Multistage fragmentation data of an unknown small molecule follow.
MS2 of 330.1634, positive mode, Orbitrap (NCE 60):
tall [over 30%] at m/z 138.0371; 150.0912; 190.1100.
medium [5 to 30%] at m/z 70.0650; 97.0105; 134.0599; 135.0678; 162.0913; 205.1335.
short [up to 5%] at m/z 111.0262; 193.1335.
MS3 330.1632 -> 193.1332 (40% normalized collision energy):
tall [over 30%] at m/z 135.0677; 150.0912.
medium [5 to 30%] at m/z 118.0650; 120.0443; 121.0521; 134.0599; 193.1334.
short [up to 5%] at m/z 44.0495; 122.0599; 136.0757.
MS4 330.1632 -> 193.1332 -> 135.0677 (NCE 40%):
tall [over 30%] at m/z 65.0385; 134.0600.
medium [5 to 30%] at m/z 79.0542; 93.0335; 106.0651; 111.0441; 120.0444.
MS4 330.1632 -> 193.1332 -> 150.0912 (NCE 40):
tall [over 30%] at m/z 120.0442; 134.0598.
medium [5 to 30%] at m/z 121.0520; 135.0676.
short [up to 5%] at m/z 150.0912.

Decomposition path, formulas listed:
C18H24N3OS+ -(C7H7NS)-> C11H17N2O+ -(C3H8N)-> C8H9NO+
C18H24N3OS+ -(C7H7NS)-> C11H17N2O+ -(C2H5N)-> C9H12NO+
What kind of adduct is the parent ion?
[M+H]+
Composition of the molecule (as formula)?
C18H23N3OS
Compound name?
1-({4H,5H,6H-cyclopenta[d][1,3]thiazol-2-yl}methyl)-4-(2-methoxyphenyl)piperazine
What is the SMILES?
C1CN(Cc2nc3c(s2)CCC3)CCN1c1ccccc1OC
